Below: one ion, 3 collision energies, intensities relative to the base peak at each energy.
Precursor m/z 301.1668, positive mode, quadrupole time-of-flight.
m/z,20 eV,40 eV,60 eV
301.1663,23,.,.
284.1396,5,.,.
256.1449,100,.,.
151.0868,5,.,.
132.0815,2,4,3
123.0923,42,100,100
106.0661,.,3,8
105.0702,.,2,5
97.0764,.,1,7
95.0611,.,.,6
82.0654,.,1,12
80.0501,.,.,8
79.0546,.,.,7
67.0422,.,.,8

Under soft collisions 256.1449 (C15H18N3O+) leads; under hard collisions 123.0923 (C7H11N2+) leads.
1. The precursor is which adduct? [M+H]+
2. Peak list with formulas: 256.1449 C15H18N3O+, 123.0923 C7H11N2+
3. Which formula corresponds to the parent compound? C16H20N4O2
4. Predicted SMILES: Cc1cc(C)n(C(C)C(=O)NC(C(N)=O)c2ccccc2)n1
